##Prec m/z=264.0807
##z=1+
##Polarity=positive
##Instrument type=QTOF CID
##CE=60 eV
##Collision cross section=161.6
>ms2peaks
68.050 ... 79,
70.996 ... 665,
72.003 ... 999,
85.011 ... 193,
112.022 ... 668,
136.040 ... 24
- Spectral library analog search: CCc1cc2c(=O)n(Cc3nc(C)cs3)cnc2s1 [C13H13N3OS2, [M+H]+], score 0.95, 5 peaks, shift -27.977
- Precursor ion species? [M+H]+
- Empirical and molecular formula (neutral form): C12H13N3O2S
- Name: 5-cyclopropyl-N-[(4-methyl-1,3-thiazol-2-yl)methyl]-1,2-oxazole-3-carboxamide
- Structure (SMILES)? Cc1csc(CNC(=O)c2cc(C3CC3)on2)n1
